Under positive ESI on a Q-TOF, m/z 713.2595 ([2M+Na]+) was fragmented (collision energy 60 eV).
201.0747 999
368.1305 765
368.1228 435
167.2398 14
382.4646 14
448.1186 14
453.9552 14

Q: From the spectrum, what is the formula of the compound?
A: C17H20ClN5O
Q: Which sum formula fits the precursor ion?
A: C34H40Cl2N10NaO2+
Q: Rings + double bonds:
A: 10
Q: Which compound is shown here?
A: 7-chloro-N-(2-{5H,6H,7H-pyrrolo[2,1-c][1,2,4]triazol-3-yl}ethyl)-1,2,3,4-tetrahydroisoquinoline-2-carboxamide
Q: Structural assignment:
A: c1(CCNC(=O)N2CCc3ccc(Cl)cc3C2)nnc2n1CCC2
